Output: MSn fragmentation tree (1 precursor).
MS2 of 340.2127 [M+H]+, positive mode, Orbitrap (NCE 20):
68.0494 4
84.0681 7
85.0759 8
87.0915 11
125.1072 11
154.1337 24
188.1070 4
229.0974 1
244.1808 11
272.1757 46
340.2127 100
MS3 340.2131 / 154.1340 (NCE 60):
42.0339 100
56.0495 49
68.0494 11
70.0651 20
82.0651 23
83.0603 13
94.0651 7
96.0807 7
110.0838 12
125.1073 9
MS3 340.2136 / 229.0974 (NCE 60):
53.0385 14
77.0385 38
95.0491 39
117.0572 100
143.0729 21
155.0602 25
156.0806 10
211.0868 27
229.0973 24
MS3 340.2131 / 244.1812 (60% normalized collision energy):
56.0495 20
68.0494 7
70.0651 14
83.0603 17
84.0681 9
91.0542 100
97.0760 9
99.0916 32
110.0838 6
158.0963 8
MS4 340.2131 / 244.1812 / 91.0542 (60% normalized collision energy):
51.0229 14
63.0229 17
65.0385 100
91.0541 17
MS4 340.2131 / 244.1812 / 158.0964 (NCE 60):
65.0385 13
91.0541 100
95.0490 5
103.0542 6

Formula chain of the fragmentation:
C19H26N5O+, minus C11H10N2O gives C8H16N3+
C19H26N5O+, minus C4H4N2O gives C15H22N3+, minus C8H15N3 gives C7H7+
C19H26N5O+, minus C4H4N2O gives C15H22N3+, minus C4H10N2 gives C11H12N+
Q: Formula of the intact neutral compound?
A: C19H25N5O
Q: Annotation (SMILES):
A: O=C(C(c1ccccc1)n1cccn1)N1CCC(N2CCNCC2)C1
